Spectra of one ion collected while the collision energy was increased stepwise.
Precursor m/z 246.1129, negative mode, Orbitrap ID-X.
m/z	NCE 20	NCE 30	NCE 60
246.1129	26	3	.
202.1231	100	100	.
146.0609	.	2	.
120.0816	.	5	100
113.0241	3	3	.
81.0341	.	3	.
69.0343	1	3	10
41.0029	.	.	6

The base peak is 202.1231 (C13H16NO-) when the collision energy is low and 120.0816 (C8H10N-) when it is high.
1. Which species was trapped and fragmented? [M-H]-
2. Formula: C14H17NO3
3. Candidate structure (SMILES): Cc1ccc(N2CC(C(=O)O)CCC2=O)cc1C
